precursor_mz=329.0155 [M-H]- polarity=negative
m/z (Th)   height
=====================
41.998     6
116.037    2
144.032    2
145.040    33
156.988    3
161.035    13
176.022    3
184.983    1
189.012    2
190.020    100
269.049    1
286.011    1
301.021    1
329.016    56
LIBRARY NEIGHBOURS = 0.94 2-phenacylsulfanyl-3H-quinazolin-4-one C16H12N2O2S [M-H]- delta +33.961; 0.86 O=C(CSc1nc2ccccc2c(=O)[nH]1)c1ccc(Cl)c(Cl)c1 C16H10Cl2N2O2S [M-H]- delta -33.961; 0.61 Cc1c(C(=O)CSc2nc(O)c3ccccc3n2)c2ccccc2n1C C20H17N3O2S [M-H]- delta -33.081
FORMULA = C16H11ClN2O2S
FRAGMENTS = 190.020 C9H6N2OS-, 145.040 C8H5N2O-, 41.998 CNO-
DIAGNOSTIC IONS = 41.998 = cyanate
GROUPS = ketone; thioether; benzene ring; pyrimidine; aryl chloride
SMILES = O=C(CSc1nc(=O)c2ccccc2[nH]1)c1ccc(Cl)cc1
INSTRUMENT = Orbitrap ID-X
COLLISION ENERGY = NCE 20/30/60 merged
